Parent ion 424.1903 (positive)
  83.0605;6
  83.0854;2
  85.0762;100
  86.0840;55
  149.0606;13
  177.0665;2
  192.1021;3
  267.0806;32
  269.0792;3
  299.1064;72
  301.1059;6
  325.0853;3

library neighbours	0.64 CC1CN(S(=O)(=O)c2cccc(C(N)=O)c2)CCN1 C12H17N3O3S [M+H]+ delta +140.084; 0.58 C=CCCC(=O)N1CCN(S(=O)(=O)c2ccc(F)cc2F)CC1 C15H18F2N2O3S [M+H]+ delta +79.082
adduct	[M+H]+
neutral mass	423.1828
formula	C20H29N3O5S
smiles	COC(=O)c1ccc(C)c(S(=O)(=O)N2CCN(C(=O)NC3CCCCC3)CC2)c1
instrument	Bruker timsTOF Pro 2
collision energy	40 eV
ccs	200.2
